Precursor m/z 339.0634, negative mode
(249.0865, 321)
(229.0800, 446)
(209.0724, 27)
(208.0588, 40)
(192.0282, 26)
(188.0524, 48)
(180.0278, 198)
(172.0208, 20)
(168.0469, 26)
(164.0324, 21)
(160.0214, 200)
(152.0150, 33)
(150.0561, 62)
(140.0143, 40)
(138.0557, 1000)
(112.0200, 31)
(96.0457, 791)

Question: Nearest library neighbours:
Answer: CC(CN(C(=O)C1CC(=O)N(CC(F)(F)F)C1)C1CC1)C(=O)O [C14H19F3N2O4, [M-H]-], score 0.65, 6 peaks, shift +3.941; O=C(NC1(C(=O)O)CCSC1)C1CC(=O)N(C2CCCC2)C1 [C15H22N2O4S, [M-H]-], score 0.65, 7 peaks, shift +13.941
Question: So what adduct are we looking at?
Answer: [M-H]-
Question: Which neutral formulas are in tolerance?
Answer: C12H15F3N2O4S (+0.6 ppm), C9H14ClFN6O5 (+2.5 ppm), C7H19ClF2N6OS2 (-3.4 ppm); 114 CHNOPSFCl formulas within 10 ppm
Question: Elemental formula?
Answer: C12H15F3N2O4S
Question: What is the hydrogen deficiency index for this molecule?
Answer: 5
Question: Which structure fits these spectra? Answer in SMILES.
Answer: O=C(NC1(C(=O)O)CCSC1)C1CC(=O)N(CC(F)(F)F)C1
Question: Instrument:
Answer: Bruker timsTOF Pro 2
Question: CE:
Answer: 40 eV
Question: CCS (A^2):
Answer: 174.5
